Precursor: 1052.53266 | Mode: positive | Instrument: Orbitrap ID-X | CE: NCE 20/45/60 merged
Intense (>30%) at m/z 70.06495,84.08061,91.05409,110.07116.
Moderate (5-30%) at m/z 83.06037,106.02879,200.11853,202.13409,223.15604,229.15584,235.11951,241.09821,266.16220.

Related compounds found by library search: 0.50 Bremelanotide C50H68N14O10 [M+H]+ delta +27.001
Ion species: [M+H]+
Neutral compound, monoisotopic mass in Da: 1051.5240
Chemical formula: C52H69N13O11
Formula, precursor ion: C52H70N13O11+
Do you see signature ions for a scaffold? 110.07116 = histidine immonium, 91.05409 = benzyl/tropylium, 70.06495 = pyrrolinium (proline/pyrrolidine immonium)
Which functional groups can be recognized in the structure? carboxylic acid; amide; phenol; carbamate; guanidine; benzene ring; pyridine
Annotated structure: C(C)(CC)C(NC(=O)C1CCCN1C(=O)C(Cc1cnc[nH]1)NC(=O)C(CCCCNC(=O)C(CCCN=C(N)N)NC(=O)OCc1ccccc1)NC(=O)C(Cc1ccc(O)cc1)NC(=O)c1cccnc1)C(=O)O
